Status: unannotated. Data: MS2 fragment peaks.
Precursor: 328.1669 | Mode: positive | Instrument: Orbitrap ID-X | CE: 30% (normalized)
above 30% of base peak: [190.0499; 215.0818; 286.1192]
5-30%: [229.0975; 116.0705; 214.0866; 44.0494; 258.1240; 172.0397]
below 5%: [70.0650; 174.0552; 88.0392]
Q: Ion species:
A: [M+H]+
Q: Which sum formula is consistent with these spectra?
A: C18H21N3O3
Q: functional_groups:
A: amide; lactam; benzene ring; pyridine
Q: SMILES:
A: CCCOc1nc2ccccc2cc1C(=O)N1CCCNC(=O)C1
